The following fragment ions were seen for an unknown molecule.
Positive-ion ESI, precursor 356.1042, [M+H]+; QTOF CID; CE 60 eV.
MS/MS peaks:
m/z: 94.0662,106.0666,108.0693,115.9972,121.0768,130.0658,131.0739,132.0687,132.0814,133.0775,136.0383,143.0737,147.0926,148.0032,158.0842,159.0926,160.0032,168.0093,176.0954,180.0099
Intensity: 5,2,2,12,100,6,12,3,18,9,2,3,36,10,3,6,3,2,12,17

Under [M+H]+, neutral M equals 356.1042 - 1.0073 = 355.0969 Da.
Elemental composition C16H16F3N3OS (+0.9 ppm, RDBE 9), picked from 97 formulas within 10 ppm.
Explained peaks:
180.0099 C6H5F3NS+, loss of C10H12N2O
176.0954 C10H12N2O+, loss of C6H5F3NS
160.0032 C6H4F2NS+, loss of C10H13FN2O
158.0842 C10H10N2+, loss of C6H7F3NOS
148.0032 C5H4F2NS+, loss of C11H13FN2O
Which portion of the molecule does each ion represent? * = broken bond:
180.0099 *Cc1cnc(CC(F)(F)F)s1
176.0954 *Nc1ccc2c(c1)CCCC(=O)N2
Final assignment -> 7-({[2-(2,2,2-trifluoroethyl)-1,3-thiazol-5-yl]methyl}amino)-2,3,4,5-tetrahydro-1H-1-benzazepin-2-one, C16H16F3N3OS, O=C1CCCc2cc(NCc3cnc(CC(F)(F)F)s3)ccc2N1
